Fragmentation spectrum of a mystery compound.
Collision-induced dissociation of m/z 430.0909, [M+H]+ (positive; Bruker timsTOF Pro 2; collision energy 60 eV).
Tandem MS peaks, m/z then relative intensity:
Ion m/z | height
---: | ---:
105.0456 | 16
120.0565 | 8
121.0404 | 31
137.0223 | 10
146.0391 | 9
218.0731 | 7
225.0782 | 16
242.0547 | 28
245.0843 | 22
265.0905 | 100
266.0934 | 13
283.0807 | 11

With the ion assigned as [M+H]+, the free molecule has mass 430.0909 - 1.0073 = 429.0836.
Taking C15H14F3N7O3S from the 255 candidates at 10 ppm (+1.2 ppm error, RDBE 11).
Assign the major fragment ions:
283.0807 C12H10F3N4O+, loss of C3H5N3O2S
242.0547 C10H7F3N3O+, loss of C5H8N4O2S
Candidate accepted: Cn1nncc1S(=O)(=O)N1CCC(c2nc(-c3cccnc3)no2)(C(F)(F)F)C1, C15H14F3N7O3S.
